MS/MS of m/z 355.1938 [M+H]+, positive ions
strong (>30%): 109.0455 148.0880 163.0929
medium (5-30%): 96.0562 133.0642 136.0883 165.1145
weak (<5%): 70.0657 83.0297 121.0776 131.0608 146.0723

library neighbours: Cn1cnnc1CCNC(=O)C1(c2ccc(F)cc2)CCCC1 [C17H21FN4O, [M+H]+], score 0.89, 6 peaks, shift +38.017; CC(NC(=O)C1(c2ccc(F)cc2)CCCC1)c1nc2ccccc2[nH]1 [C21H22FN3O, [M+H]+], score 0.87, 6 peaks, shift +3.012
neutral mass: 354.1856
formula: C20H23FN4O
fragments: 163.0929 C11H12F+, 133.0642 C9H9O+, 109.0455 C7H6F+
smiles: Nc1ccc(C2CCCN2C(=O)C2(c3ccccc3F)CCCC2)nn1
instrument: Bruker timsTOF Pro 2
collision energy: 40 eV
ccs: 181.4
